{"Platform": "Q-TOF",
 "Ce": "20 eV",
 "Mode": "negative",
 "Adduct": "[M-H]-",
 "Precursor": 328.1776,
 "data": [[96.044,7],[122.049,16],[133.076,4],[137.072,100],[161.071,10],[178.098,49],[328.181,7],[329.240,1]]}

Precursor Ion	C17H22N5O2-
Fragments	178.098 C9H12N3O-; 161.071 C9H9N2O-; 137.072 C7H9N2O-; 133.076 C8H9N2-; 96.044 C5H6NO-
Formula	C17H23N5O2
Groups	urea; pyridine; piperidine
Smiles	CCC(NC(=O)N1CCCC(c2nc(C)no2)C1)c1ccncc1
